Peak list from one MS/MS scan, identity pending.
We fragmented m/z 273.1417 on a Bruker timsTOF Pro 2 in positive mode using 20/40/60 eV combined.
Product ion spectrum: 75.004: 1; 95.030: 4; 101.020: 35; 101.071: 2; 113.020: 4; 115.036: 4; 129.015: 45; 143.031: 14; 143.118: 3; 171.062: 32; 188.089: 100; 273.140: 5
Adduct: [M+H]+
Neutral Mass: 272.1336
Formula: C13H18F2N2O2
Rdbe: 5
Smiles: CC(C)NC(=O)NC(C)COc1ccc(F)cc1F
